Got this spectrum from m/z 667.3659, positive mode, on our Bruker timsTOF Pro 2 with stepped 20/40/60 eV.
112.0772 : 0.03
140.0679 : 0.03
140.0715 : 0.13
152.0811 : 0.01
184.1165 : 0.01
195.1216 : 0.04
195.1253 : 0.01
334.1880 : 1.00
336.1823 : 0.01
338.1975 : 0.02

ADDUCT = [2M+H]+
FORMULA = C16H23N5O3
SMILES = COc1ccnc(N2CCN(C(=O)C3CCN(C)C(=O)C3)CC2)n1
